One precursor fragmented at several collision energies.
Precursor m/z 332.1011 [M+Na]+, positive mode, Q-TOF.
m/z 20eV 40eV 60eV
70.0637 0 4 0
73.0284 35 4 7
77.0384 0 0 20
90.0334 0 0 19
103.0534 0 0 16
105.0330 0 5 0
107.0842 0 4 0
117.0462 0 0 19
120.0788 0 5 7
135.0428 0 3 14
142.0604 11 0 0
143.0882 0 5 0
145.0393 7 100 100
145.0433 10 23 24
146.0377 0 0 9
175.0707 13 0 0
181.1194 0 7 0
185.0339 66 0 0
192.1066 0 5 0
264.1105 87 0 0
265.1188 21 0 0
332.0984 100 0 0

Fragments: 265.1188 C16H15N3O+, 185.0339 C10H5N2O2+, 117.0462 C7H5N2+, 103.0534 C8H7+, 77.0384 C6H5+, 73.0284 C3H5O2+
Formula: C17H15N3O3
Smiles: c1cccc(CC(NC(=O)c2n[nH]c3ccccc23)C(=O)O)c1
Name: 2-[(1H-indazol-3-yl)formamido]-3-phenylpropanoic acid
